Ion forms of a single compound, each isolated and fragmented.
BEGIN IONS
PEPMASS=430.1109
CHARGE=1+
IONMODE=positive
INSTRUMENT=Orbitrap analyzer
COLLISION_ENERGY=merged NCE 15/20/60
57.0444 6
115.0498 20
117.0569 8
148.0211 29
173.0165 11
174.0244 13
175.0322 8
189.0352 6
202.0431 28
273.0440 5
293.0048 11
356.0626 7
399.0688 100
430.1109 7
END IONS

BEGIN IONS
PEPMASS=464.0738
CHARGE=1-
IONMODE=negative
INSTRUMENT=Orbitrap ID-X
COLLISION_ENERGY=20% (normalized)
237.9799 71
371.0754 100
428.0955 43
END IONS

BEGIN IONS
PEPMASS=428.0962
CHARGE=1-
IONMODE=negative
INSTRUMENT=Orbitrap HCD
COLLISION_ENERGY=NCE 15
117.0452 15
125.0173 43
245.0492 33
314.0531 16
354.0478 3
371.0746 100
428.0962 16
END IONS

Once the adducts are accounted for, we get 429.1036 from 430.1109 as [M+H]+, 429.1044 from 464.0738 as [M+Cl]-, 429.1035 from 428.0962 as [M-H]-.
Based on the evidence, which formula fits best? C18H19N7O2S2. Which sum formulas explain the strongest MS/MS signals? from the [M+Cl]- precursor, 428.0955 C18H18N7O2S2-, 371.0754 C16H15N6OS2-. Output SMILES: CNC(=O)NC(=O)CSc1nnc(CSc2ccc(C)nn2)n1-c1ccccc1.
